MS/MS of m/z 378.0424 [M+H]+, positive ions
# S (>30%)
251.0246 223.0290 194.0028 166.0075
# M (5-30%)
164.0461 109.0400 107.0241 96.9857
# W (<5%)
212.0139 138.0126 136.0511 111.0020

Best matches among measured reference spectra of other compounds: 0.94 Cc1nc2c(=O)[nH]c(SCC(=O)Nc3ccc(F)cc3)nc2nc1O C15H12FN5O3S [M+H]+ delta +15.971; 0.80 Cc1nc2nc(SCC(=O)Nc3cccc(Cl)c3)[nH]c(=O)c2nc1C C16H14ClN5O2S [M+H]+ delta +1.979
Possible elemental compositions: C14H9F5N3O2P (-0.3 ppm), C15H12ClN5O3S (+0.5 ppm), C14H10F3NO8 (-1.9 ppm), C19H9FN3O3P (-3.8 ppm), C11H10F2N5O6P (+3.8 ppm); 166 CHNOPSFCl formulas within 10 ppm
Chemical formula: C15H12ClN5O3S
Top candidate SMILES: Cc1nc2c(=O)[nH]c(SCC(=O)Nc3ccc(Cl)cc3)nc2nc1O
Instrument: Bruker timsTOF Pro 2
Energy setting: stepped 20/40/60 eV
CCS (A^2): 190.0
